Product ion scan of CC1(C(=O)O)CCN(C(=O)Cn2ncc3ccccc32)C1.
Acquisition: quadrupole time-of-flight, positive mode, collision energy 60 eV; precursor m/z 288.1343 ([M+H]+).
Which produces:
77.039, 100; 131.061, 95; 104.050, 67; 103.055, 53; 84.081, 6; 102.047, 6; 142.087, 5; 129.045, 2; 102.035, 2; 82.066, 2
Ion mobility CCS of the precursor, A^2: 165.3
